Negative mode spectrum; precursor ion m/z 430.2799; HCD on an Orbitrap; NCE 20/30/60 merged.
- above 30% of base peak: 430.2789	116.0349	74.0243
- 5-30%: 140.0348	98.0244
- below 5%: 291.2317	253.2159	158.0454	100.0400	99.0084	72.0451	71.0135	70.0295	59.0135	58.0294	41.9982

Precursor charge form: [M-H]-
Monoisotopic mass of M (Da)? 431.2883
Elemental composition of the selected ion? C22H40NO7-
Main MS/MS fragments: 116.0349 C4H6NO3-; 98.0244 C4H4NO2-; 74.0243 C2H4NO2-
Precursor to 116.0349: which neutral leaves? C18H34O4
Determine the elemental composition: C22H41NO7
Pathway, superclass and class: Fatty acids; Sphingolipids; Sphingoid bases
Groups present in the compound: carboxylic acid, amide, alcohol
What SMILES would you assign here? CCCCCCC(O)CCCCCCC=CC(O)C(O)C(O)C(NC(C)=O)C(=O)O
Compound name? Sphingofungin D
